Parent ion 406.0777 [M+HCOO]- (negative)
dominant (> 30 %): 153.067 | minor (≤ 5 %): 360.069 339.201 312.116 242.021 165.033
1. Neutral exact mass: 361.0805
2. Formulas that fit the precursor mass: C15H15ClF3N3O2 (-2.7 ppm), C15H12FN5O5 (-7.6 ppm), C21H10F3N3 (-8.8 ppm); 114 CHNOPSFCl formulas within 10 ppm
3. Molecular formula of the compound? C15H15ClF3N3O2
4. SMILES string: FC(F)(F)c1cc(Cl)cc(NCc2noc(C3CCOCC3)n2)c1
5. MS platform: Bruker timsTOF Pro 2
6. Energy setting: stepped 20/40/60 eV
7. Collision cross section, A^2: 193.2
